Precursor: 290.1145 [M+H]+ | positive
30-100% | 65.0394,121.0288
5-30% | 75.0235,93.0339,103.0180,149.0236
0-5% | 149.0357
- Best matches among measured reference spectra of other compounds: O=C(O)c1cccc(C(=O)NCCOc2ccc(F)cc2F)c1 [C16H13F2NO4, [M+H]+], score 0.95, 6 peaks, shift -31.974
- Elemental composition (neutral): C14H15N3O4
- Identify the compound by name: 3-{[1-(5-methyl-1,2,4-oxadiazol-3-yl)propyl]carbamoyl}benzoic acid
- Write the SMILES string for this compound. c1(C)nc(C(CC)NC(=O)c2cccc(C(=O)O)c2)no1
- Which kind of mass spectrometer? Bruker timsTOF Pro 2
- Collision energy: 60 eV
- CCS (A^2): 167.7
